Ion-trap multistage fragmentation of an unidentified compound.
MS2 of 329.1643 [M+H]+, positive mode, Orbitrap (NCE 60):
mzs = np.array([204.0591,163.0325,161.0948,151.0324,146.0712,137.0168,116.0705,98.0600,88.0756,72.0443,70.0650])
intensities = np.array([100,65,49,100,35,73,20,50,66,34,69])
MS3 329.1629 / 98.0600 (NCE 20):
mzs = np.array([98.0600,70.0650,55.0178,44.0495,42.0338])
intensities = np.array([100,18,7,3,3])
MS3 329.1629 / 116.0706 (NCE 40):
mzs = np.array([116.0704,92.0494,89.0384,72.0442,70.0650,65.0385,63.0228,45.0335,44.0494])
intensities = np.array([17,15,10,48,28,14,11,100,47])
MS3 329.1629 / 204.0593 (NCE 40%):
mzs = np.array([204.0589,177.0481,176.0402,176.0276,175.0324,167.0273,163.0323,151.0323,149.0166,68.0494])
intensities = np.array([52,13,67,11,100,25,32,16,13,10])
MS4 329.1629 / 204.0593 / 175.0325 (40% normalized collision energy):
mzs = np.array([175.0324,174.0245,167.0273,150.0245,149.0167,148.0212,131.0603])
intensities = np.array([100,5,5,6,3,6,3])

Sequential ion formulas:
C14H25N4O3S+, minus C9H17N3O2S gives C5H8NO+
C14H25N4O3S+, minus C4H15NO3 gives C10H10N3S+, minus CH3N gives C9H7N2S+
1. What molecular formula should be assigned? C14H24N4O3S
2. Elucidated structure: CC(C)NS(=O)(=O)c1cnccc1N1CCN(CCO)CC1
